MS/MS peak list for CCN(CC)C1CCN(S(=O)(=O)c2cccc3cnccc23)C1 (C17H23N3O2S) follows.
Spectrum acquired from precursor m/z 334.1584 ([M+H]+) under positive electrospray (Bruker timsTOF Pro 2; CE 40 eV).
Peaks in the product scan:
98.097/10 (C6H12N+)
112.113/13 (C7H14N+)
113.109/16 (C6H13N2+)
126.128/12 (C8H16N+)
128.050/100 (C9H6N+)
144.045/13
156.056/12
192.012/22 (C9H6NO2S+)
